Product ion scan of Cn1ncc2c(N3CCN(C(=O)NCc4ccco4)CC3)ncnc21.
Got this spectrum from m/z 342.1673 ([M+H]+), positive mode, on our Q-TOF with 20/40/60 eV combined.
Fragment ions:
strong (>30%): 81.0344 [C5H5O+] 219.1360 [C10H15N6+] 176.0937 [C8H10N5+] 342.1680 [C16H20N7O2+]
medium (5-30%): 245.1155 [C11H13N6O+] 202.1094 [C10H12N5+] 133.0519 [C6H5N4+] 274.1417 [C12H16N7O+] 149.0830 203.1078
weak (<5%): 150.0787 [C6H8N5+]
CCS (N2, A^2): 169.1
